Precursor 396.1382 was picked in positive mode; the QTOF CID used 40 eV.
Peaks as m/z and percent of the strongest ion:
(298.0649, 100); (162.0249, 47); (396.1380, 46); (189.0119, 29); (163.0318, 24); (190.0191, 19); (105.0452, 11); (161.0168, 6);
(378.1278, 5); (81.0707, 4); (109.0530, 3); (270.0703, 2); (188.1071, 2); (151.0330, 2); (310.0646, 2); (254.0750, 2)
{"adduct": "[M+H]+", "formula": "C21H21N3O3S", "smiles": "O=C(Nc1ccc(OC2CCCCC2O)cc1)c1cnc(-c2ccncc2)s1", "name": "N-{4-[(2-hydroxycyclohexyl)oxy]phenyl}-2-(pyridin-4-yl)-1,3-thiazole-5-carboxamide"}
